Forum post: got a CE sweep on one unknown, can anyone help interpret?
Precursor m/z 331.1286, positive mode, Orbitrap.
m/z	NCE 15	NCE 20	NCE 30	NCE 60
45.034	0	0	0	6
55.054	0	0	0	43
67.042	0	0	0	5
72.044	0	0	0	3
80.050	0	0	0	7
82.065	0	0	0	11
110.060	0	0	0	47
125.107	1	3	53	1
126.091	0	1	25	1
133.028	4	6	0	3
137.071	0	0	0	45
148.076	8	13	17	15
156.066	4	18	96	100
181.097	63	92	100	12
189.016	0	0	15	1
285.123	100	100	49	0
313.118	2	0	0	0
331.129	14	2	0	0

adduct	[M+H]+
formula	C17H18N2O5
smiles	CCCc1nc(C(=O)N2CCOc3ccccc3C2C(=O)O)co1
